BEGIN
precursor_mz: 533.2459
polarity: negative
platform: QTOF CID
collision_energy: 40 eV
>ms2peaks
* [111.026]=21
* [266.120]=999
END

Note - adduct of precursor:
[2M-H]-
Exact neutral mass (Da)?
267.1271
From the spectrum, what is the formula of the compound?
C14H18FNO3
Any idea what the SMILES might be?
CN(C(=O)c1ccc(O)cc1F)C1CCC(O)CC1
